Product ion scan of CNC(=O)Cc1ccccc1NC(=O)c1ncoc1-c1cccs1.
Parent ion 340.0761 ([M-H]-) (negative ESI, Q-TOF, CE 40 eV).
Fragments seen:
122.007 67 C6H4NS-
132.044 100 C8H6NO-
150.001 60 C7H4NOS-
232.069 5
